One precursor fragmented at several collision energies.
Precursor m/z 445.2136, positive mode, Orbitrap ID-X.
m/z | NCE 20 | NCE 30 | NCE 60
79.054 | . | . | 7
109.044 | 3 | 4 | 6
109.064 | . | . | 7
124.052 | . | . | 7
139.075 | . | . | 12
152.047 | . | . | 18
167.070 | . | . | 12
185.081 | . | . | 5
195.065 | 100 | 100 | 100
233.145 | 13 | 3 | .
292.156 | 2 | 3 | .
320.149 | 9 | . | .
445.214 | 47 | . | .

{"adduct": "[M+H]+", "fragments": "233.145 C14H18FN2+; 195.065 C10H11O4+; 167.070 C9H11O3+; 152.047 C8H8O3+; 139.075 C8H11O2+", "formula": "C24H29FN2O5", "smiles": "COc1cc(C(=O)N2CCCC(C)(C(=O)NCc3ccc(F)cc3)C2)cc(OC)c1OC"}
